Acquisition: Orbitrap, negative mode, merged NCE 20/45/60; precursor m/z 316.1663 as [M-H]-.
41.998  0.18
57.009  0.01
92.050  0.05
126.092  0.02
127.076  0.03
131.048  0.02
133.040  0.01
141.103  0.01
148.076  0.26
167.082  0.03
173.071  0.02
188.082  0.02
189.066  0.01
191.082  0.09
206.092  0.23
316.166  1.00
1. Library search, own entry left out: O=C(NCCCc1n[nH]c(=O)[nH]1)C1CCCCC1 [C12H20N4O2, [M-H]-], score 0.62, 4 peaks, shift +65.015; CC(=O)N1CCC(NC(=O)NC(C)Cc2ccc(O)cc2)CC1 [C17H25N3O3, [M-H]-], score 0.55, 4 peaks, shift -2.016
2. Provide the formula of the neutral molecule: C17H23N3O3
3. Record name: N-(4-{[2-(cyclohexylcarbonyl)hydrazino]carbonyl}phenyl)propanamide
4. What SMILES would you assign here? CCC(=O)Nc1ccc(C(=O)NNC(=O)C2CCCCC2)cc1
